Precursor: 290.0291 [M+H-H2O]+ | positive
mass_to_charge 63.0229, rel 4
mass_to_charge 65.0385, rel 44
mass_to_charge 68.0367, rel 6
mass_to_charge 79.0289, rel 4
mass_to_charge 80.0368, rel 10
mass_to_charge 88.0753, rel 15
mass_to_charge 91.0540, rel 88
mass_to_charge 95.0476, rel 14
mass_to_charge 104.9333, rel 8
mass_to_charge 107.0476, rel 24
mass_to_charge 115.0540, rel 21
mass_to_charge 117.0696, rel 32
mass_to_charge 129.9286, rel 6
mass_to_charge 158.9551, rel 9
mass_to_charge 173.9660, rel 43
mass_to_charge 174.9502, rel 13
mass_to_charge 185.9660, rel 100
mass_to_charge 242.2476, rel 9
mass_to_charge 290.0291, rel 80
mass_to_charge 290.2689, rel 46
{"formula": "C13H14BrN3O", "precursor_ion": "C13H13BrN3+", "groups": "alcohol; benzene ring; pyrimidine; aryl bromide", "smiles": "OC(CNc1ncc(Br)cn1)Cc1ccccc1", "instrument": "Orbitrap ID-X, MSn scans merged into one pseudo-MS2", "collision_energy": "stepped or merged NCE 20/40/45/60"}
